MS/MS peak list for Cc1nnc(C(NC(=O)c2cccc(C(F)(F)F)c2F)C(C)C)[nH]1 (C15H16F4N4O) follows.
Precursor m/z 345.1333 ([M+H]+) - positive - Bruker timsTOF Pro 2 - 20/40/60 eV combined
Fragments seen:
up to 5%: 84.056 [C3H6N3+],208.039 [C8H6F4NO+]
5 to 30%: 96.056,97.064,110.072,123.080,163.018,191.013 [C8H3F4O+]
over 30%: 138.103 [C7H12N3+],345.134 [C15H17F4N4O+]
CCS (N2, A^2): 177.8
